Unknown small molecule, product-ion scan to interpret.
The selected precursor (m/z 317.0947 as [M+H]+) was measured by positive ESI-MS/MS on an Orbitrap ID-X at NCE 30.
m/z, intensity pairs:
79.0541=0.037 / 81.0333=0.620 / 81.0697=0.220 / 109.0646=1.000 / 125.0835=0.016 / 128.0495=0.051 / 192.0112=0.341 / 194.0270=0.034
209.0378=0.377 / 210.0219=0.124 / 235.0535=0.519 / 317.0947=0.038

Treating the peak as [M+H]+ leaves a neutral of 317.0947 - 1.0073 = 316.0874 Da.
Of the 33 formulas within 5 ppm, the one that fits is C16H16N2O3S (-2.3 ppm, RDBE 10).
Which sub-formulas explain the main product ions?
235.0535 C11H11N2O2S+, loss of C5H6O
209.0378 C9H9N2O2S+, loss of C7H8O
192.0112 C9H6NO2S+, loss of C7H11NO
109.0646 C7H9O+, loss of C9H8N2O2S
81.0333 C5H5O+, loss of C11H12N2O2S
Matched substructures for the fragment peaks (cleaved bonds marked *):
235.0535 *C(C)NS(=O)(=O)c1cccc2cccnc12
209.0378 *NS(=O)(=O)c1cccc2cccnc12
192.0112 *S(=O)(=O)c1cccc2cccnc12
109.0646 *C(C)Cc1ccoc1
The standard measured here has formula C16H16N2O3S and structure CC(Cc1ccoc1)NS(=O)(=O)c1cccc2cccnc12.
